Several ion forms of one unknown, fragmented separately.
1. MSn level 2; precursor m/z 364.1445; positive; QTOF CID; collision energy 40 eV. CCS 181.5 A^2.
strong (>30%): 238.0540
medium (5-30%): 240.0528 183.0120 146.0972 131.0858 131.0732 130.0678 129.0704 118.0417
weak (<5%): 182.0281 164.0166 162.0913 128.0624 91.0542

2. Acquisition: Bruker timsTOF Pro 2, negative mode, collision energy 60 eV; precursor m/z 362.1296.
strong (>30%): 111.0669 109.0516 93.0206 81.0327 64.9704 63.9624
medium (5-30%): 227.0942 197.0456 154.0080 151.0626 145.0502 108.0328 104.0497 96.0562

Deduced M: 363.1372 from 364.1445 as [M+H]+; 363.1369 from 362.1296 as [M-H]-.
{"formula": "C16H21N5O3S", "fragments": "from the [M+H]+ precursor, 238.0540 C11H12NO3S+, 183.0120 C8H7O3S+, 146.0972 C10H12N+, 131.0732 C9H9N+, 91.0542 C7H7+", "smiles": "N(C)(Cc1nncn1C)C(=O)c1cc(S(=O)(=O)NC2CC2)ccc1C"}
